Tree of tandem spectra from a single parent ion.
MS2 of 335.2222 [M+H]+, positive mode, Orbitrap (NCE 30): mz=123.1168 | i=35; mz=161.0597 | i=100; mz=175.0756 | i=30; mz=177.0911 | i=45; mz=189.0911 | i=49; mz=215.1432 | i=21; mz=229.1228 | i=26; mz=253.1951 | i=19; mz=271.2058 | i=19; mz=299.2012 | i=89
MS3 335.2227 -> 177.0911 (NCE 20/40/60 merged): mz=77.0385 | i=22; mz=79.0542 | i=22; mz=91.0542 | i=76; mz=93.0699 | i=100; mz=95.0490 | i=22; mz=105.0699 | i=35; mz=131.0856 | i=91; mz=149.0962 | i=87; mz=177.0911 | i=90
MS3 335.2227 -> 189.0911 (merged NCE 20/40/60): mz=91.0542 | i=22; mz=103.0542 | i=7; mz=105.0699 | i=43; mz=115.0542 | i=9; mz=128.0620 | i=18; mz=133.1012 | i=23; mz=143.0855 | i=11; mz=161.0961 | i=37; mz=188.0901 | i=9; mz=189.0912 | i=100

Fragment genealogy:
C20H31O4+ -(C9H18O2)-> C11H13O2+
C20H31O4+ -(C8H18O2)-> C12H13O2+
Q: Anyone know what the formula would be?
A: C20H30O4
Q: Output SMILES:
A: CC1C2=CC(=O)OC2(O)CC2C1CCC1C(C)(C)CCC(O)C21C
